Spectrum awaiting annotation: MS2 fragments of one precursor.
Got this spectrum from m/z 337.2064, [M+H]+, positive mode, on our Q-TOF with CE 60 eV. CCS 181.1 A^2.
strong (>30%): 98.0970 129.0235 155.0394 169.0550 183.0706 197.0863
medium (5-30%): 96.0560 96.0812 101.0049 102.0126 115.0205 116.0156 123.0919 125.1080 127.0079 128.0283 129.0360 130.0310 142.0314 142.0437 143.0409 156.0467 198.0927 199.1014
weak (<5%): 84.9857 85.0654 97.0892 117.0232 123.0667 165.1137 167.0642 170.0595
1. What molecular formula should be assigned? C17H28N4OS
2. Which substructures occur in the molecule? aniline nitrogen, thioether, piperidine
3. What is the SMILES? C=C(C)CSc1nnc(N2CCC(C)CC2)n1CC1CCCO1
4. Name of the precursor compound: 4-methyl-1-{5-[(2-methylprop-2-en-1-yl)sulfanyl]-4-[(oxolan-2-yl)methyl]-4H-1,2,4-triazol-3-yl}piperidine
